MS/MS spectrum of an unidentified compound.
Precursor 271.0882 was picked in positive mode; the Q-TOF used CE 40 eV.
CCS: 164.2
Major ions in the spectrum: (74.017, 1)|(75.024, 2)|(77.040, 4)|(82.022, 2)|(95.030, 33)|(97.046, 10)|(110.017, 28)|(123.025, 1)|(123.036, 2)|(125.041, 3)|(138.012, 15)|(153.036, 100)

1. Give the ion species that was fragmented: [M+H]+
2. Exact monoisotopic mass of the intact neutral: 270.0805
3. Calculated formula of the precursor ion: C15H12FN2O2+
4. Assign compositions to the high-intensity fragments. 153.036 C8H6FO2+, 110.017 C6H3FO+, 95.030 C6H4F+
5. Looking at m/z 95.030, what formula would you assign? C6H4F+
6. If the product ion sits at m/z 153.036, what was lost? C7H6N2
7. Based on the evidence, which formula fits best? C15H11FN2O2
8. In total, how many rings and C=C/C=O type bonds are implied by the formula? 11
9. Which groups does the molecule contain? amide; methoxy; nitrile; benzene ring; aryl fluoride
10. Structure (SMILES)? COc1ccc(F)cc1C(=O)Nc1ccc(C#N)cc1
11. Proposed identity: N-(4-cyanophenyl)-5-fluoro-2-methoxybenzamide
